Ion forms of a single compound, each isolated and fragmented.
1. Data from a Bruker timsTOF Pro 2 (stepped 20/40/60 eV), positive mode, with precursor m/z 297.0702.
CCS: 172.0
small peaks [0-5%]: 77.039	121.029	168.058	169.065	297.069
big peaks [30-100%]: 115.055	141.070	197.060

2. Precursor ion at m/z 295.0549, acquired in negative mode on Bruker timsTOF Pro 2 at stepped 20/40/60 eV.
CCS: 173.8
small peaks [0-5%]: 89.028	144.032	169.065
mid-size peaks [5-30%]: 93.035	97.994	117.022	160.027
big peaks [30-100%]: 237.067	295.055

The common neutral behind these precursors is 296.0629 from 297.0702 as [M+H]+, 296.0622 from 295.0549 as [M-H]-.
Composition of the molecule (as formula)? C16H12N2O2S. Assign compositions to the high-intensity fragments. from the [M-H]- precursor, 117.022 C7H3NO-; 97.994 C3H2N2S-; 93.035 C6H5O-. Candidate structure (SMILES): O=C(Nc1nccs1)c1ccc(Oc2ccccc2)cc1.
